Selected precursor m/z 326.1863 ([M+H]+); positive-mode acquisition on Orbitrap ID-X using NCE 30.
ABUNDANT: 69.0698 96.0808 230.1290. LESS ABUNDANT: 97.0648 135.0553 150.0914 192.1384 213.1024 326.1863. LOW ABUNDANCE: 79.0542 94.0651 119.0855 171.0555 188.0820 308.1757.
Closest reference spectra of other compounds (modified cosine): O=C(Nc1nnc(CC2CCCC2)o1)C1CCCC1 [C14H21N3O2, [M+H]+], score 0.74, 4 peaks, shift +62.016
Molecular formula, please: C19H23N3O2
Determine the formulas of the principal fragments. 230.1290 C13H16N3O+, 192.1384 C12H18NO+, 135.0553 C7H7N2O+, 96.0808 C6H10N+, 69.0698 C5H9+
Write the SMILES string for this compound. O=C(C1CCCC1)N1CC2CCC2(Nc2nc3ccccc3o2)C1
